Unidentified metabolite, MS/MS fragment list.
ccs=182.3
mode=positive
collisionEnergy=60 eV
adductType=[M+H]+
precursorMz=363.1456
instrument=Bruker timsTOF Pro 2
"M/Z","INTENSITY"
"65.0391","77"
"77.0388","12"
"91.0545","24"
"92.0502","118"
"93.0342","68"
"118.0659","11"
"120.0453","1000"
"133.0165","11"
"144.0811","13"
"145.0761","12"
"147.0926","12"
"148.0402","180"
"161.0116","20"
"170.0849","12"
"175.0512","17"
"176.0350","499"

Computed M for [M+H]+: 363.1456 - 1.0073 = 362.1383
Formula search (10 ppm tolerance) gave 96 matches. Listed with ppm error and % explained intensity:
C13H18N10OS -0.7 ppm, 100%
C20H18N4O3 +1.2 ppm, 100%
C17H19FN4O4 -2.0 ppm, 100%
Candidate C20H18N4O3 preferred (+1.2 ppm, RDBE 14); candidates such as C13H18N10OS achieve the same coverage only with more heteroatom kinds.
Candidate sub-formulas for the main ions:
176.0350 C9H6NO3+, loss of C11H13N3
148.0402 C8H6NO2+, loss of C12H13N3O
120.0453 C7H6NO+, loss of C13H13N3O2
92.0502 C6H6N+, loss of C14H13N3O3
Interpreted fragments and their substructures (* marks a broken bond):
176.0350 *C(=O)c1cccc2c1oc(=O)n2C
148.0402 *c1cccc2c1oc(=O)n2C
Note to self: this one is c12cccc(C(=O)Nc3cc(C)nn3-c3ccccc3C)c1oc(=O)n2C, C20H18N4O3.
